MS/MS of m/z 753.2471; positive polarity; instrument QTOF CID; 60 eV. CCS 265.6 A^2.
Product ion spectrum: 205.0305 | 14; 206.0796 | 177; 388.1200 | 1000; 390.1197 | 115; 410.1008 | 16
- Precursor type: [2M+Na]+
- Computed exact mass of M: 365.1297
- Anyone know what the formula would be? C18H23NO5S
- Product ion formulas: 388.1200 C18H23NNaO5S+, 206.0796 C9H13NNaO3+
- Functional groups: carboxylic acid, amide, sulfone, benzene ring, piperidine
- Please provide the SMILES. O=C(O)C1CCCN(C(=O)CCS(=O)(=O)c2ccc3c(c2)CCC3)C1
